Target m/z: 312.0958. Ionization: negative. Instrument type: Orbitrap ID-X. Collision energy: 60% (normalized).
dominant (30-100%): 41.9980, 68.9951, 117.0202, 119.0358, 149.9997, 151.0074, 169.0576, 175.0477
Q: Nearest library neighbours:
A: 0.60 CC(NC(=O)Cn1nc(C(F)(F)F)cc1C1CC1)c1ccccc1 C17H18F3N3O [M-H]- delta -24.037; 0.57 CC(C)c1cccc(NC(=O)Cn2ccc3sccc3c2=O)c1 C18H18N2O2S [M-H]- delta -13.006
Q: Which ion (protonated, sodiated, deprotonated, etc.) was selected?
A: [M-H]-
Q: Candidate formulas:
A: C11H21ClFN3O2S (+1.2 ppm), C14H14F3N3O2 (-2.3 ppm), C9H20FN5O2S2 (-3.7 ppm); 23 CHNOPSFCl formulas within 5 ppm
Q: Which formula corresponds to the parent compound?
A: C14H14F3N3O2
Q: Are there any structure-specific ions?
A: 41.9980 = cyanate
Q: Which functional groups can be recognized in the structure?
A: amide; furan; pyrazole; trifluoromethyl
Q: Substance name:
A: 2-[5-cyclopropyl-3-(trifluoromethyl)-1H-pyrazol-1-yl]-N-(2-furylmethyl)acetamide
Q: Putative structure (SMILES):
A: O=C(Cn1nc(C(F)(F)F)cc1C1CC1)NCc1ccco1
